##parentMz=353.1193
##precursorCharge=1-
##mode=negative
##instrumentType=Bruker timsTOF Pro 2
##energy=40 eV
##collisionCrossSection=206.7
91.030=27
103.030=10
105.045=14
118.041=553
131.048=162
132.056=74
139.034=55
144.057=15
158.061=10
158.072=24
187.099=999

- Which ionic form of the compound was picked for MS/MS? [M-H]-
- If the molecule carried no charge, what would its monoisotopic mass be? 354.1263
- Report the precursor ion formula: C17H17N6OS-
- Assigned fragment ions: 187.099 C10H11N4-, 139.034 C6H7N2S-, 132.056 C7H6N3-, 118.041 C6H4N3-
- Assign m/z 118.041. C6H4N3-
- Product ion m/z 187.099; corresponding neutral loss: C7H6N2OS
- Formula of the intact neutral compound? C17H18N6OS
- Rings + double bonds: 12
- Which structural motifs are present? aniline nitrogen, nitrile, urea, pyridine, piperazine, thiazole
- Elucidated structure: N#Cc1ccc(N2CCN(C(=O)Nc3nc(C4CC4)cs3)CC2)nc1
- What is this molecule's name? 4-(5-cyanopyridin-2-yl)-N-(4-cyclopropyl-1,3-thiazol-2-yl)piperazine-1-carboxamide
